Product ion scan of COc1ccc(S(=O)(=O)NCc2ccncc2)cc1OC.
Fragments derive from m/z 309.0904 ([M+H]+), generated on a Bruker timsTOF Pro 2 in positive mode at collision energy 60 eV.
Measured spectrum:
mz,intensity
107.0609,59
80.0496,100
79.0419,6
78.0341,4
Collision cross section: 177.2
